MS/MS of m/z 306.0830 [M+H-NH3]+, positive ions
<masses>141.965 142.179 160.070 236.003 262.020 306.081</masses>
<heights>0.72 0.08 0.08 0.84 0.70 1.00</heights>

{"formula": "C15H19ClN4S", "smiles": "CCC1CN(c2ccc(-c3ccc(Cl)s3)nn2)CCC1N", "name": "1-[6-(5-chlorothiophen-2-yl)pyridazin-3-yl]-3-ethylpiperidin-4-amine", "instrument": "Bruker timsTOF Pro 2", "collision_energy": "stepped 20/40/60 eV", "ccs": "119.6"}
